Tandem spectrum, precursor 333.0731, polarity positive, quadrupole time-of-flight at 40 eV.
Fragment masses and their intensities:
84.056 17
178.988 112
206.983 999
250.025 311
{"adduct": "[M+H]+", "formula": "C13H12ClF3N4O", "smiles": "Cc1nncn1CCNC(=O)c1cc(Cl)cc(C(F)(F)F)c1"}
